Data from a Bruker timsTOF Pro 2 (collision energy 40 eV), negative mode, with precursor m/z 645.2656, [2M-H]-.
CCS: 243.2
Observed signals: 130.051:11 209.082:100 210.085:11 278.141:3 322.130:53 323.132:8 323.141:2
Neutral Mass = 323.1369
Formula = C16H21NO6
Precursor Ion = C32H41N2O12-
Fragments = 322.130 C16H20NO6-, 130.051 C5H8NO3-
Smiles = COc1ccc(CCC(=O)N2CCOCC2C(=O)O)cc1OC
